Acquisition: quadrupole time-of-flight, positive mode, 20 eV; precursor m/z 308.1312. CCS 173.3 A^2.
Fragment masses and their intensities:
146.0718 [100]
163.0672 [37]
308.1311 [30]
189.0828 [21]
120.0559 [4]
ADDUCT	[M+H]+
NEUTRAL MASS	307.1233
CANDIDATE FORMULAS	C16H21NO3S (-0.9 ppm), C17H14FN5 (+2.0 ppm), C9H21N7OS2 (-3.2 ppm), C16H18FNO4 (+6.3 ppm); 31 CHNOPSFCl formulas within 10 ppm
FORMULA	C17H14FN5
FRAGMENTS	189.0828 C11H10FN2+, 163.0672 C9H8FN2+, 146.0718 C8H8N3+, 120.0559 C6H6N3+
SMILES	c1(C(C)Nc2ccnc3cc(F)ccc23)nnc2ccccn12
